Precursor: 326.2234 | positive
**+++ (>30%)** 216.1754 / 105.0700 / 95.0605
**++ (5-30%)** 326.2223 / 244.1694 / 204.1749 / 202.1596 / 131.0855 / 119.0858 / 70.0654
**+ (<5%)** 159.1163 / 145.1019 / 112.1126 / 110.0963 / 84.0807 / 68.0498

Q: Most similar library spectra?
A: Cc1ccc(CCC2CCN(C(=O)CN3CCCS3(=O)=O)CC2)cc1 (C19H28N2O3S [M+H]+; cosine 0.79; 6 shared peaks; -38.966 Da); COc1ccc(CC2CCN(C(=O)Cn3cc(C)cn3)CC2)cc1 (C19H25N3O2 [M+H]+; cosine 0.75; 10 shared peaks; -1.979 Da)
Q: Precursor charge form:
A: [M+H]+
Q: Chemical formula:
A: C20H27N3O
Q: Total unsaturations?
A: 9
Q: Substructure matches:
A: amide; benzene ring; piperidine; pyrazole
Q: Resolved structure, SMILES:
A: n1cc(C)cn1CC(=O)N1CCC(CCc2ccc(C)cc2)CC1
Q: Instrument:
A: Bruker timsTOF Pro 2
Q: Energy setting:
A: 40 eV
Q: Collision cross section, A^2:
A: 190.7
